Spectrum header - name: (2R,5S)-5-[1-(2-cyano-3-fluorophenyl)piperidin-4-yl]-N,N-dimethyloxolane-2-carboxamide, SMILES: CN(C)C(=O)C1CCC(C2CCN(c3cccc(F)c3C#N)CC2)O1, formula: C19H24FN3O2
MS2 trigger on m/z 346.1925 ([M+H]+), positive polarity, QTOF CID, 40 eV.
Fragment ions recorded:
strong (>30%): 149.0516 [C8H6FN2+]
medium (5-30%): 72.0441 [C3H6NO+] 79.0539 [C6H7+] 107.0858 [C8H11+] 163.0675 [C9H8FN2+] 180.1388 [C11H18NO+] 255.1297 [C16H16FN2+] 273.1407 [C16H18FN2O+]
CCS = 172.4
